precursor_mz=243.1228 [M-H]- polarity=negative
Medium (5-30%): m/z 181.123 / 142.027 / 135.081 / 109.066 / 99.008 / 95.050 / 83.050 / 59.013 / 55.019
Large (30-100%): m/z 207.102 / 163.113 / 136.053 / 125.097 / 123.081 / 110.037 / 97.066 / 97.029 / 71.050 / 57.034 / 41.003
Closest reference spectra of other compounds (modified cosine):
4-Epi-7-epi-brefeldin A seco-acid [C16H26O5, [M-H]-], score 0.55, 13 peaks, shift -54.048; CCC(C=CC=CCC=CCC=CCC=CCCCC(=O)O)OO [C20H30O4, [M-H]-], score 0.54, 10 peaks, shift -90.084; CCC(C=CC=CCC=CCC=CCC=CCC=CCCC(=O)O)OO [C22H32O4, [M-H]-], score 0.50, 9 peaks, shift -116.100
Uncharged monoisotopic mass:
244.1311
Assigned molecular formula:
C12H20O5
Assign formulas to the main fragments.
207.102 C12H15O3-, 163.113 C11H15O-, 125.097 C8H13O-, 110.037 C6H6O2-, 97.066 C6H9O-, 97.029 C5H5O2-, 71.050 C4H7O-, 57.034 C3H5O-
List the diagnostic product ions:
59.013 = acetate or sugar cross-ring ion
Which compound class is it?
Organic acids and derivatives > Keto acids and derivatives > Medium-chain keto acids and derivatives
What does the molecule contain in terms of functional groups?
carboxylic acid; ketone; long alkyl chain
Which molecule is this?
4-Oxododecanedioic acid
Report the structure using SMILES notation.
O=C(O)CCCCCCCC(=O)CCC(=O)O
Known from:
Fusarium fujikuroi
Instrument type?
Orbitrap ID-X
Which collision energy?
NCE 60
